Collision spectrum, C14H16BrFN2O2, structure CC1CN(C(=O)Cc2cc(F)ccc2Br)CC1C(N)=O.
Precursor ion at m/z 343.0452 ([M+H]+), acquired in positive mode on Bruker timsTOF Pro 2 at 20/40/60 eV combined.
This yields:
(82.0662,3) (C5H8N+)
(83.0500,8) (C5H7O+)
(84.0816,54) (C5H10N+)
(100.0762,4) (C5H10NO+)
(107.0300,10) (C7H4F+)
(108.0375,23) (C7H5F+)
(112.0763,78) (C6H10NO+)
(129.1027,40) (C6H13N2O+)
(186.9556,100) (C7H5BrF+)
(326.0195,16) (C14H14BrFNO2+)
(343.0460,75) (C14H17BrFN2O2+)
CCS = 166.0
